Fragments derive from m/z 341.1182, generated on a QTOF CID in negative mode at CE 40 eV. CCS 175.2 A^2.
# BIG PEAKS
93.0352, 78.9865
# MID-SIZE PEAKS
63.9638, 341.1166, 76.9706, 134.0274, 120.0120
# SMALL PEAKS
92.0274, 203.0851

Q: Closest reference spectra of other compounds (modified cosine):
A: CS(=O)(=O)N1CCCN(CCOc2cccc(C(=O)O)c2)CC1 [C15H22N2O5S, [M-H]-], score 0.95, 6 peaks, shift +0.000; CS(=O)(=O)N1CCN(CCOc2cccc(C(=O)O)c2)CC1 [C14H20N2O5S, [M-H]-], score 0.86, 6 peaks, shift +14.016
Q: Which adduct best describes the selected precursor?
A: [M-H]-
Q: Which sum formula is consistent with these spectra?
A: C15H22N2O5S
Q: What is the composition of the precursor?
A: C15H21N2O5S-
Q: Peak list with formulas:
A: 134.0274 C4H8NO2S-; 93.0352 C6H5O-; 78.9865 CH3O2S-; 76.9706 CHO2S-; 63.9638 O2S-
Q: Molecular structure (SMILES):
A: CC1CN(CCOc2cccc(C(=O)O)c2)CCN1S(C)(=O)=O
Q: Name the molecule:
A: 3-{2-[(3R)-4-methanesulfonyl-3-methylpiperazin-1-yl]ethoxy}benzoic acid
